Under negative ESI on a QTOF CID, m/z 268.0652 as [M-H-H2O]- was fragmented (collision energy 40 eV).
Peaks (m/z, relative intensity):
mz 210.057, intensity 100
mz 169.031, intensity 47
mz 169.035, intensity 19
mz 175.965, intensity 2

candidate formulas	C10H11F2N5O3 (+0.2 ppm), C12H17NO5S (+1.0 ppm), C11H15FN3O3P (-1.6 ppm), C10H20ClFNO3P (-8.0 ppm), C12H14FNO6 (+8.8 ppm); 38 CHNOPSFCl formulas within 10 ppm
formula	C12H17NO5S
groups	carboxylic acid; alcohol; sulfonamide; benzene ring
smiles	CCc1ccccc1S(=O)(=O)NC(CCO)C(=O)O
